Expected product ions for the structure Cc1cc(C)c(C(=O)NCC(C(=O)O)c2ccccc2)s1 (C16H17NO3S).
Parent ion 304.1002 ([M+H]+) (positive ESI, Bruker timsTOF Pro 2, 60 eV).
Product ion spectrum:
major: 139.022. moderate: 67.055,70.995,77.039,78.047,111.027. minor: 65.039,85.011,103.054.
